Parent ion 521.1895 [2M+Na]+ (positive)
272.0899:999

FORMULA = C13H15NO4
FRAGMENTS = 272.0899 C13H15NNaO4+
INSTRUMENT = Bruker timsTOF Pro 2
COLLISION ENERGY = 20 eV
CCS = 216.7
